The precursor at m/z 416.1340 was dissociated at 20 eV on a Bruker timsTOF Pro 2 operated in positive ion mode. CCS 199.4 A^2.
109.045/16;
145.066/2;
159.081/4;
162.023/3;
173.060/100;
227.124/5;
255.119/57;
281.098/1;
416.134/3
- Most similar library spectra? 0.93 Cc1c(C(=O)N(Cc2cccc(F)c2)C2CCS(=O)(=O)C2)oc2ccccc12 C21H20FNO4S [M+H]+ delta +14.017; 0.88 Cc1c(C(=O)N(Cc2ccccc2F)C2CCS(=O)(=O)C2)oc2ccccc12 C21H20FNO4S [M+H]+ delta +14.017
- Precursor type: [M+H]+
- Monoisotopic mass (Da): 415.1254
- Possible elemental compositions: C15H28ClFN3O3PS (+1.4 ppm), C22H22FNO4S (+3.3 ppm), C13H26ClN5O6S (-6.0 ppm); 173 CHNOPSFCl formulas within 10 ppm
- State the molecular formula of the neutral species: C22H22FNO4S
- Assign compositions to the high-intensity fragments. 109.045 C7H6F+
- Please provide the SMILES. O=S1(=O)CCC(N(Cc2cccc(F)c2)C(=O)c2oc3ccc(C)cc3c2C)C1
- Compound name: N-(1,1-dioxo-1lambda6-thiolan-3-yl)-N-[(3-fluorophenyl)methyl]-3,5-dimethyl-1-benzofuran-2-carboxamide
